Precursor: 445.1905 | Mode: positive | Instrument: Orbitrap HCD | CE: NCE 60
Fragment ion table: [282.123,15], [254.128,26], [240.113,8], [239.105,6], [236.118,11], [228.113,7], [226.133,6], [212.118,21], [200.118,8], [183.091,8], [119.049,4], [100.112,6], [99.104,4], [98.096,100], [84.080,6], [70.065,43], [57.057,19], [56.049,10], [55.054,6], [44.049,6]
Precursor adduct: [M+H]+. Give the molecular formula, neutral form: C22H28N4O4S. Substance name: 3-[3-(AZEPANE-1-SULFONYL)-4-METHYLPHENYL]-2-ETHYL-4H,5H,6H,7H,8H-PYRAZOLO[1,5-A][1,3]DIAZEPINE-5,8-DIONE. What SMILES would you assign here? CCc1nn2c(c1-c1ccc(C)c(S(=O)(=O)N3CCCCCC3)c1)NC(=O)CCC2=O.
